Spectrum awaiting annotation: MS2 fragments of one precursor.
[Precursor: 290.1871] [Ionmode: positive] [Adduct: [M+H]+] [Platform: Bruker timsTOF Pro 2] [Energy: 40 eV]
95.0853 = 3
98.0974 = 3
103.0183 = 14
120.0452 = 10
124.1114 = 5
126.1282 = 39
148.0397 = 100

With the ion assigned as [M+H]+, the free molecule has mass 290.1871 - 1.0073 = 289.1798.
Q: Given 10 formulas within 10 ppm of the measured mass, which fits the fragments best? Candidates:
C9H23N9S +0.4 ppm, 86%
C16H23N3O2 +2.8 ppm, 100%
C11H24ClN7 +5.7 ppm, 100%
C11H23F4N3O +7.3 ppm, 58%
C9H20FN9O +8.1 ppm, 86%
C16H23N3O2 and C11H24ClN7 explain the fragments about equally well. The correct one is C16H23N3O2 (+2.8 ppm, RDBE 7).
How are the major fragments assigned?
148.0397 C8H6NO2+, loss of C8H18N2
126.1282 C8H16N+, loss of C8H8N2O2
124.1114 C8H14N+, loss of C8H10N2O2
120.0452 C7H6NO+, loss of C9H18N2O
103.0183 C7H3O+, loss of C9H21N3O
Observed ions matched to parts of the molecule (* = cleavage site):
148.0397 *C(=O)c1ccc(C(N)=O)cc1
126.1282 *CCC1CCCN(C)C1
124.1114 *CCC1CCCN(C)C1
120.0452 *c1ccc(C(N)=O)cc1
Everything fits CN1CCCC(CCNC(=O)c2ccc(C(N)=O)cc2)C1, a C16H23N3O2 molecule.
